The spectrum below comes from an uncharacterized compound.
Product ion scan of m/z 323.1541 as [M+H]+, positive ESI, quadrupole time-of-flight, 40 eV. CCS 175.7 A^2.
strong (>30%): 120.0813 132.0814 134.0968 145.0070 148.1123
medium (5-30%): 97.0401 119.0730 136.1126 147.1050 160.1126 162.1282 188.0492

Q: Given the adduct [M+H]+, what is the neutral mass? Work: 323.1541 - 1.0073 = 322.1468 Da.
formula_candidates=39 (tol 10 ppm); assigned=C15H22N4O2S; error=+1.5 ppm; rdbe=7
Product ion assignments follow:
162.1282 C11H16N+, loss of C4H7N3O2S
148.1123 C10H14N+, loss of C5H9N3O2S
147.1050 C10H13N+, loss of C5H10N3O2S
145.0070 C4H5N2O2S+, loss of C11H18N2
134.0968 C9H12N+, loss of C6H11N3O2S
132.0814 C9H10N+, loss of C6H13N3O2S
120.0813 C8H10N+, loss of C7H13N3O2S
Assign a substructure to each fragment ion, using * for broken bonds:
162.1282 *CCN(CC)c1cccc(C)c1
148.1123 *CN(CC)c1cccc(C)c1
147.1050 *CN(CC)c1cccc(C)c1
145.0070 *S(=O)(=O)c1cnn(C)c1
Conclusion: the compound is CCN(CCNS(=O)(=O)c1cnn(C)c1)c1cccc(C)c1, formula C15H22N4O2S.
